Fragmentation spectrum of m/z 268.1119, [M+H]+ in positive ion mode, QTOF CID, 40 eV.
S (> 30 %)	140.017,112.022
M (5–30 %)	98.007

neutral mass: 267.1041
formula: C12H17N3O2S
fragments: 140.017 C6H6NOS+, 112.022 C5H6NS+, 98.007 C4H4NS+
groups: amide; piperidine; thiazole
smiles: NC(=O)C1CCCCN1C(=O)CCc1nccs1
